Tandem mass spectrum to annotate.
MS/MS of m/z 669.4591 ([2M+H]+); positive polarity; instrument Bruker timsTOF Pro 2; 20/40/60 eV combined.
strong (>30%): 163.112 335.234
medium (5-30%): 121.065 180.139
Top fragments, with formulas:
335.234 C19H31N2O3+; 163.112 C11H15O+; 121.065 C8H9O+
Deduce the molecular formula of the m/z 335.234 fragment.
C19H31N2O3+
Which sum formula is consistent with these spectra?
C19H30N2O3
RDBE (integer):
6
Functional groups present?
alcohol; urea; benzene ring
Proposed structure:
CC(C)Oc1ccc(CCNC(=O)NC2CCC(CO)CC2)cc1
